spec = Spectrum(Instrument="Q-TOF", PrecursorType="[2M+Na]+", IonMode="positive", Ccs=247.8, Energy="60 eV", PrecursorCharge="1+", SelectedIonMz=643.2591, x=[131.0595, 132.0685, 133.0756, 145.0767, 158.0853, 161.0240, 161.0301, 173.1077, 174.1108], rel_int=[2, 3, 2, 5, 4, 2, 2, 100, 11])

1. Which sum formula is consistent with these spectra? C15H22N2O3S
2. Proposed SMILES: COC(C)CS(=O)(=O)N1CCN(C2CC2)c2ccccc21
